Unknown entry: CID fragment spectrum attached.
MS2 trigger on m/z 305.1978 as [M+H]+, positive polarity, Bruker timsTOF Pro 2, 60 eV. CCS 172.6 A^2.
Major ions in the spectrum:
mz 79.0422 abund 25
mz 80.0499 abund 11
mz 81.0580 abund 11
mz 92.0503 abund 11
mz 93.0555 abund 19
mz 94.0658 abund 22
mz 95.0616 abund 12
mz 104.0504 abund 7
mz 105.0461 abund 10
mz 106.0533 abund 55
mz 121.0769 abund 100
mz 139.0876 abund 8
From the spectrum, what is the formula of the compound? C16H24N4O2
rdbe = 7
SMILES: CN(C)c1ccnc(C(=O)N2CCCC(CCC(N)=O)C2)c1
Known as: 3-{1-[4-(dimethylamino)pyridine-2-carbonyl]piperidin-3-yl}propanamide
